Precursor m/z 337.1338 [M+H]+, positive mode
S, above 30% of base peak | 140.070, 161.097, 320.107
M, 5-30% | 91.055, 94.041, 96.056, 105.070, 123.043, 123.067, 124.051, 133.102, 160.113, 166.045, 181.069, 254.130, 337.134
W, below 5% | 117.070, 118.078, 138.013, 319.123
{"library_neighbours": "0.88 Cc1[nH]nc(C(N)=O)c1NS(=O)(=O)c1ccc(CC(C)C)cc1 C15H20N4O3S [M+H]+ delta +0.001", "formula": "C15H20N4O3S", "fragments": "320.107 C15H18N3O3S+; 319.123 C15H19N4O2S+; 181.069 C10H13OS+; 133.102 C10H13+; 124.051 C5H6N3O+; 123.067 C5H7N4+; 96.056 C4H6N3+; 94.041 C4H4N3+", "smiles": "Cn1cc(NS(=O)(=O)c2ccc(C(C)(C)C)cc2)c(C(N)=O)n1", "instrument": "Bruker timsTOF Pro 2", "collision_energy": "20/40/60 eV combined", "ccs": "179.7"}
